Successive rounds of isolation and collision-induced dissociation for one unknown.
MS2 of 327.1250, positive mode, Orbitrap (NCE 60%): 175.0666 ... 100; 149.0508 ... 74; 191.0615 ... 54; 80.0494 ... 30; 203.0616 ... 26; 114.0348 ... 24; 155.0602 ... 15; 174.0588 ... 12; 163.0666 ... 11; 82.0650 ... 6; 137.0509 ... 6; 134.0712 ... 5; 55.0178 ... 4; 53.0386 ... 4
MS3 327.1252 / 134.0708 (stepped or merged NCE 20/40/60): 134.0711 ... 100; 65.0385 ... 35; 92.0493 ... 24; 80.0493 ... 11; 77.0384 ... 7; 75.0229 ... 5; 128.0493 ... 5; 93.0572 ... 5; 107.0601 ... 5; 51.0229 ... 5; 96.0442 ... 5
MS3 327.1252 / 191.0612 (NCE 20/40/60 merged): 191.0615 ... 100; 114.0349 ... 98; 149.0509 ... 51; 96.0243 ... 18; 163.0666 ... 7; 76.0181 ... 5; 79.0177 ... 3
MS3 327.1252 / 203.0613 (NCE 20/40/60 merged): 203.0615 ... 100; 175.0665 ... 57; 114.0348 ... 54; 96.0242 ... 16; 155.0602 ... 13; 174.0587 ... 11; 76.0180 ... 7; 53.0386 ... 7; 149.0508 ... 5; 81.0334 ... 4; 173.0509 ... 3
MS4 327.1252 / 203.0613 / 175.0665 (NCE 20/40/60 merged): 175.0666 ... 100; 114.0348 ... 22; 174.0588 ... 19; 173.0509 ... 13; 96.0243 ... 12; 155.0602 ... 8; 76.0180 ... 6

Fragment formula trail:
C17H16FN4O2+, minus C7H8N2O gives C10H8FN2O+
C17H16FN4O2+, minus C6H8N2O gives C11H8FN2O+, minus CO gives C10H8FN2+
{"adduct": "[M+H]+", "formula": "C17H15FN4O2", "smiles": "n1(CC(=O)N2CCc3nc4ccc(F)cn4c(=O)c3C2)cccc1"}
